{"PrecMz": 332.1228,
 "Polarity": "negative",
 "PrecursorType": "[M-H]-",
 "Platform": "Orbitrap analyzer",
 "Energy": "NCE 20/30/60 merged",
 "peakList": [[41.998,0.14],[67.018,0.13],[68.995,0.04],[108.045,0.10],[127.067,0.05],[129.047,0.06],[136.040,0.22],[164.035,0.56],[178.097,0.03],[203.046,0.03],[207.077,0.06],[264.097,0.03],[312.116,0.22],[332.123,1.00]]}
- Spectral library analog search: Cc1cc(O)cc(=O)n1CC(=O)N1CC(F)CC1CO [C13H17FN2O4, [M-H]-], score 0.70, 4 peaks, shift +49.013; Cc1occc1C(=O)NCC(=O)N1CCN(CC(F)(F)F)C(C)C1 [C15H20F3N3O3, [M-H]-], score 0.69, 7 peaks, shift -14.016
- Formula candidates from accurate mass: C14H18F3N3O3 (+0.2 ppm), C20H19N3S (+0.3 ppm), C18H21FNO2P (+2.0 ppm); 27 CHNOPSFCl formulas within 5 ppm
- Molecular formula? C14H18F3N3O3
- MS2 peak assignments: 312.116 C14H16F2N3O3-, 207.077 C10H11N2O3-, 164.035 C8H6NO3-, 136.040 C7H6NO2-, 127.067 C6H8FN2-, 108.045 C6H6NO-, 67.018 C4H3O-, 41.998 CNO-
- Which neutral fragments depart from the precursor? FH (hydrogen fluoride) to 312.116
- Total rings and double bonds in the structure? 6
- Putative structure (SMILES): O=C(C(C)NC(=O)c1ccoc1)N1CCN(CC(F)(F)F)CC1
